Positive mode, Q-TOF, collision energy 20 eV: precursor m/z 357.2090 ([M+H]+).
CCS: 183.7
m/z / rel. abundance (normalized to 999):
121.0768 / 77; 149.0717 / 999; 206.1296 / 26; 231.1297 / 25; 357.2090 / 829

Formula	C20H25FN4O
Precursor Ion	C20H26FN4O+
Fragments	149.0717 C8H9N2O+
Smiles	Cn1ncc(C(=O)N2CCCN(Cc3ccc(F)cc3)CC2)c1C1CC1
